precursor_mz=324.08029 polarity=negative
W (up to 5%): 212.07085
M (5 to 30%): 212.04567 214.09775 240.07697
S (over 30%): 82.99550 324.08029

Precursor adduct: [M-H]-. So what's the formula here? C17H15N3O2S. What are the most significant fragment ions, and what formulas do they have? 240.07697 C13H10N3O2-, 214.09775 C12H12N3O-, 82.99550 C4H3S-. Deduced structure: CCOc1ccc(-c2cccc(NC(=O)c3cccs3)c2)nn1. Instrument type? Orbitrap ID-X. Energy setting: 20% (normalized).
